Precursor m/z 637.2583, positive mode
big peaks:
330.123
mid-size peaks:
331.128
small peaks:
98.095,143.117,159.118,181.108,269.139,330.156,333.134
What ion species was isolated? [2M+Na]+
From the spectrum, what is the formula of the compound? C15H21N3O2S
Report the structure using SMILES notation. Cn1cc(C(=O)NC(CCO)c2cccs2)c(C(C)C)n1
Instrument: Bruker timsTOF Pro 2
Which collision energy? 60 eV
CCS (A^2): 256.8
